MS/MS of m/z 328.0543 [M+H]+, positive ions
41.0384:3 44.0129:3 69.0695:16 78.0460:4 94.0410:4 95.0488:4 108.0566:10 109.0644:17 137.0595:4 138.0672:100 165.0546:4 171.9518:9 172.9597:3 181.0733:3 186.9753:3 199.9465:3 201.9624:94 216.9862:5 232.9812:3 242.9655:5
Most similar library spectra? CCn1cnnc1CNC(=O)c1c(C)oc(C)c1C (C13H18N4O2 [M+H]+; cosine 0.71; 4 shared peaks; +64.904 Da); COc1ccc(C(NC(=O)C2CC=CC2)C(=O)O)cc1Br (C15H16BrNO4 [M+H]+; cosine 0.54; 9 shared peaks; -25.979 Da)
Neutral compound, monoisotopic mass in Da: 327.0470
Which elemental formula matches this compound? C14H18BrNO3
Key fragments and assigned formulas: 242.9655 C9H8BrO3+, 216.9862 C8H10BrO2+, 201.9624 C7H7BrO2+, 171.9518 C6H5BrO+, 138.0672 C8H10O2+, 109.0644 C7H9O+, 108.0566 C7H8O+, 69.0695 C5H9+
Compute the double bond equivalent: 6
Substructures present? amide; methoxy; benzene ring; aryl bromide
Structure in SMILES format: C1(NC(=O)c2cc(OC)c(Br)c(OC)c2)CCCC1
Which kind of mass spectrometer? Orbitrap ID-X
Energy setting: NCE 60%
